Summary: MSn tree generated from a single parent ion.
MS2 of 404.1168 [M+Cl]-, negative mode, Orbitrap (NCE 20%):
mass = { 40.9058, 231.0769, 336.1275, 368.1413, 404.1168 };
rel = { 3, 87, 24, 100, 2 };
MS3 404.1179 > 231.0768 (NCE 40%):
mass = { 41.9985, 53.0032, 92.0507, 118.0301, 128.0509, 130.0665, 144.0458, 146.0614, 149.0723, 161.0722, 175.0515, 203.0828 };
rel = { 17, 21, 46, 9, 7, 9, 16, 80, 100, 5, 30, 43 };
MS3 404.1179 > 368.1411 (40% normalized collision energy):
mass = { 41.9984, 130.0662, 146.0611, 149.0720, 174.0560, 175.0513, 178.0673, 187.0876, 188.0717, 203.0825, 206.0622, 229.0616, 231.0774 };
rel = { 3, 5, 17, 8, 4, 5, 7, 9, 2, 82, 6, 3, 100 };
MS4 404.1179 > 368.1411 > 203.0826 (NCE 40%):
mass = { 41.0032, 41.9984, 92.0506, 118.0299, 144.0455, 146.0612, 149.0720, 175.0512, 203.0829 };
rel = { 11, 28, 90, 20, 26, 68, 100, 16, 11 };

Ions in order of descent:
C20H20ClFN3O3- -(C8H9ClFN)-> C12H11N2O3-
C20H20ClFN3O3- -(ClH)-> C20H19FN3O3- -(C9H8FNO)-> C11H11N2O2-
Q: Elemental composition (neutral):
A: C20H20FN3O3
Q: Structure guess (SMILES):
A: CNC(=O)c1cccc(NC(=O)C2CC(=O)N(c3ccc(F)c(C)c3)C2)c1
